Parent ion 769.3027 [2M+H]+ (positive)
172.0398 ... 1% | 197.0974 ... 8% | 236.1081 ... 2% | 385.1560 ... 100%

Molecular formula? C24H20N2O3. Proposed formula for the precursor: C48H41N4O6+. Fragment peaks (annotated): 385.1560 C24H21N2O3+, 197.0974 C14H13O+. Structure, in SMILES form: O=C(NCc1ccc(OCc2ccccc2)cc1)c1c[nH]c(=O)c2ccccc12. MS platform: Bruker timsTOF Pro 2. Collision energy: 20 eV. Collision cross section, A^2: 257.9.
